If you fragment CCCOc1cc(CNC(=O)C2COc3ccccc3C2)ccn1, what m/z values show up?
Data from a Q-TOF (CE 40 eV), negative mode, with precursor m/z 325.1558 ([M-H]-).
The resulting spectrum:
133.066 | 100% [C9H9O-]; 147.045 | 7% [C9H7O2-]; 119.050 | 6% [C8H7O-]; 136.076 | 3% [C8H10NO-]
CCS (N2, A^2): 189.9
